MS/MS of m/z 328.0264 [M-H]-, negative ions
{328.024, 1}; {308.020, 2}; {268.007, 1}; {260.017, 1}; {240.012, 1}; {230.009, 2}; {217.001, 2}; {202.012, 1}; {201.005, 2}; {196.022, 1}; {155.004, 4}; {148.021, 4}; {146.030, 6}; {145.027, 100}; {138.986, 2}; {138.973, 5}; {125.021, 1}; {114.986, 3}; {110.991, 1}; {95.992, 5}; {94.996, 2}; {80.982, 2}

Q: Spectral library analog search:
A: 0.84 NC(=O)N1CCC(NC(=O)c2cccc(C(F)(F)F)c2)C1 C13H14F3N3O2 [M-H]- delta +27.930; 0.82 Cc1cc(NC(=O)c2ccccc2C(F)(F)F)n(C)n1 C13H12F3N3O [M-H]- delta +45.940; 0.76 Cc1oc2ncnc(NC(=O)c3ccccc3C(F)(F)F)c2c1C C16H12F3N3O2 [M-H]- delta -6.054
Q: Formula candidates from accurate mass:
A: C14H10F3NO3S (+1.0 ppm), C15H3F4N5 (+3.7 ppm), C17H9F2NO2S (+4.5 ppm), C12H7F4N5S (-6.5 ppm), C12H12FN3O3S2 (+9.9 ppm); 90 CHNOPSFCl formulas within 10 ppm
Q: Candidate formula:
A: C14H10F3NO3S
Q: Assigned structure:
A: COC(=O)c1csc(NC(=O)c2ccccc2C(F)(F)F)c1
Q: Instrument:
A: Bruker timsTOF Pro 2
Q: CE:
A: 40 eV
Q: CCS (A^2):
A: 169.9
